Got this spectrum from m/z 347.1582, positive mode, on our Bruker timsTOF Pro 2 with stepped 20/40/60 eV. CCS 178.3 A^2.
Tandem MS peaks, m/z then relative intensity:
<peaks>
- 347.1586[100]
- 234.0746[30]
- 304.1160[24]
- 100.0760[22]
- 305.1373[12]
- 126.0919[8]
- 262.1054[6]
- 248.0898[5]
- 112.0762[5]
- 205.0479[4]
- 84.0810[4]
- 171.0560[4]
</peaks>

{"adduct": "[M+H]+", "formula": "C16H21F3N2O3", "smiles": "c1cc(OC(F)(F)F)ccc1OCCN1CCCN(C(C)=O)CC1"}
